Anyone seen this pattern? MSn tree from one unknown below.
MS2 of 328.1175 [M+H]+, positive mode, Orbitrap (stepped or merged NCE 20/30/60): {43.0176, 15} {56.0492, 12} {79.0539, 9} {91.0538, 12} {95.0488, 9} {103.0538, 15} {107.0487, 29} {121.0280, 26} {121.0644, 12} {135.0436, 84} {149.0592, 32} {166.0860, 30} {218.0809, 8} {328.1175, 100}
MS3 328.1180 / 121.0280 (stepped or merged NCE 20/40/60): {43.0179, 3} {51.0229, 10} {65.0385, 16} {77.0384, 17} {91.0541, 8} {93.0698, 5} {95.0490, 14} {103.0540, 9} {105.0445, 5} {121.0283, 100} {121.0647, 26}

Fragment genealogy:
C18H18NO5+, minus C11H13NO3 gives C7H5O2+
Question: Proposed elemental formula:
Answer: C18H17NO5
Question: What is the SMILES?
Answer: O=C(NCC1COc2ccccc2O1)C1COc2ccccc2O1
Question: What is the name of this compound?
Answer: N-(2,3-dihydro-1,4-benzodioxin-2-ylmethyl)-2,3-dihydro-1,4-benzodioxine-2-carboxamide
